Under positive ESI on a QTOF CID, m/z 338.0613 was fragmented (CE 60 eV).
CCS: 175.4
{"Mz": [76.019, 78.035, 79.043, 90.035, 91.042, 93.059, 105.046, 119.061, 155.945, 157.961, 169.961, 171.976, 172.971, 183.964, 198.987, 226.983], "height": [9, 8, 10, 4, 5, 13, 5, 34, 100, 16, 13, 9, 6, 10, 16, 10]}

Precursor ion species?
[M+H]+
Identify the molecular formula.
C13H16BrN5O
Precursor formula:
C13H17BrN5O+
Note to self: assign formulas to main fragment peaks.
157.961 C5H5BrN+; 155.945 C5H3BrN+; 119.061 C7H7N2+
What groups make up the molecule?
amide; pyridine; pyrazole; aryl bromide
Deduced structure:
CCn1cc(NC(=O)c2cc(Br)cnc2N(C)C)cn1
